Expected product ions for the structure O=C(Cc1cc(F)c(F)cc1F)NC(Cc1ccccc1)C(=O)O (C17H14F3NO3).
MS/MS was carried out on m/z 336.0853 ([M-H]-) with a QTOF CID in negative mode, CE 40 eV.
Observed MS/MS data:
{"data": {"72.010": [8.6, "C2H2NO2-"], "91.056": 2.4, "103.056": [35.1, "C8H7-"], "125.021": [3.8, "C7H3F2-"], "145.027": [23.9, "C7H4F3-"], "147.045": [100.0, "C9H7O2-"], "164.072": [96.5, "C9H10NO2-"], "168.026": [8.7, "C8H4F2NO-"], "171.006": [11.0, "C8H2F3O-"], "180.026": 2.1}}
